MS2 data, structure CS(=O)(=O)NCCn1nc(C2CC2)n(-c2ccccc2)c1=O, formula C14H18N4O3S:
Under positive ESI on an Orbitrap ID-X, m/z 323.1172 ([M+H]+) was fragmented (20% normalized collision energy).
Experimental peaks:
+++, 30-100%: 323.117 | ++, 5-30%: 214.098 | +, 0-5%: 245.140, 228.113, 202.098
